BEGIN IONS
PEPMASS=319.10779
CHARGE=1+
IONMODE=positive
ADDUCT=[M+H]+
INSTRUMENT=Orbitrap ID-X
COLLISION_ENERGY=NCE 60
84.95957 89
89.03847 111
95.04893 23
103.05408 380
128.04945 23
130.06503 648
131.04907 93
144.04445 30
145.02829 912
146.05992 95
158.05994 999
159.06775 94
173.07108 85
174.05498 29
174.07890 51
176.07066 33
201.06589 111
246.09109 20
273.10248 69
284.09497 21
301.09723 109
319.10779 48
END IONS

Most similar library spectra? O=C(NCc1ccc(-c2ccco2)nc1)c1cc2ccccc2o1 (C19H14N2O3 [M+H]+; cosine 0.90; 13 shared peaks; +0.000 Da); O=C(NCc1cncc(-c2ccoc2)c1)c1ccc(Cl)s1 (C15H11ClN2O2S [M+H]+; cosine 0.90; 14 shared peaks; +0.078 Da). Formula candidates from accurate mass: C19H14N2O3 (+0.2 ppm), C11H15F5N2O3 (+0.7 ppm), C13H19ClF4O2 (-1.4 ppm); 34 CHNOPSFCl formulas within 5 ppm. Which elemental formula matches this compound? C19H14N2O3. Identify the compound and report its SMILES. O=C(NCc1cncc(-c2ccoc2)c1)c1cc2ccccc2o1.
